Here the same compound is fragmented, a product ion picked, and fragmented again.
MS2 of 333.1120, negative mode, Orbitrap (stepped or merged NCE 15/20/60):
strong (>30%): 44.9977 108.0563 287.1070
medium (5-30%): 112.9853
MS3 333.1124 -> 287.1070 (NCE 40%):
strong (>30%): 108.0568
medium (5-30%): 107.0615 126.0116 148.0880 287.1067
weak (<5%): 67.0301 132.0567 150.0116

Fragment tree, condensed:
C16H18ClN4O2- -(CH2O2)-> C15H16ClN4-
- Which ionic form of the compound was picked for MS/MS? [M+HCOO]-
- Identify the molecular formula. C15H17ClN4
- Structure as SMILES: Cc1nccc(NC2CCN(c3ccc(Cl)cc3)C2)n1
